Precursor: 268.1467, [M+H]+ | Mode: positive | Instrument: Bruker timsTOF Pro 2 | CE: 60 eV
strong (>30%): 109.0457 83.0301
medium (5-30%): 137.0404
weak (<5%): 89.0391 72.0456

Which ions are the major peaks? 137.0404 C8H6FO+; 109.0457 C7H6F+. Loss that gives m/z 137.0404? C5H13N3O. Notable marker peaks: 109.0457 = fluorobenzyl. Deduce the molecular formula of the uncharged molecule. C13H18FN3O2. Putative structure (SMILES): Cc1cc(F)ccc1C(=O)NCCNC(=O)N(C)C. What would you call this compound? N-{2-[(dimethylcarbamoyl)amino]ethyl}-4-fluoro-2-methylbenzamide.
